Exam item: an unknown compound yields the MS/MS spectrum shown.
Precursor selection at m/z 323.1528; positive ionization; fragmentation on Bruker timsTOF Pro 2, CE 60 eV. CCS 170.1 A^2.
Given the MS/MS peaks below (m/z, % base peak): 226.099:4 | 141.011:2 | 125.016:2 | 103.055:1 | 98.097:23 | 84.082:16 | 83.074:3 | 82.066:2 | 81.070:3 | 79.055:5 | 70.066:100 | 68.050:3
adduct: [M+H]+
neutral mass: 322.1448
precursor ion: C17H24ClN2O2+
fragments: 226.099 C12H17ClNO+; 98.097 C6H12N+; 84.082 C5H10N+; 79.055 C6H7+; 70.066 C4H8N+
formula: C17H23ClN2O2
smiles: O=C(C1CCCN1)N1CCCC(COc2ccccc2Cl)C1
name: 3-[(2-chlorophenoxy)methyl]-1-(pyrrolidine-2-carbonyl)piperidine
